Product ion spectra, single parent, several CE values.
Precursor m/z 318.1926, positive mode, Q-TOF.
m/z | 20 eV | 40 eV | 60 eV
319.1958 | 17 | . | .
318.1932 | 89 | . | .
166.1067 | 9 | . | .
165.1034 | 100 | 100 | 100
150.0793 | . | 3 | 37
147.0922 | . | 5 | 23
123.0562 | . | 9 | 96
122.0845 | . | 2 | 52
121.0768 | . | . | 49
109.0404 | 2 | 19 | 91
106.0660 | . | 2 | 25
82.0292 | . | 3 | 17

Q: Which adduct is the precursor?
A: [M+H]+
Q: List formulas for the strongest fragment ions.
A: 165.1034 C9H13N2O+; 147.0922 C9H11N2+; 123.0562 C6H7N2O+; 122.0845 C7H10N2+; 121.0768 C7H9N2+; 109.0404 C5H5N2O+; 106.0660 C7H8N+; 82.0292 C4H4NO+
Q: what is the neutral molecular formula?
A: C16H23N5O2
Q: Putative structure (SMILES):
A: Cc1noc(C2CCN(C(=O)c3cn(C)nc3C(C)(C)C)C2)n1
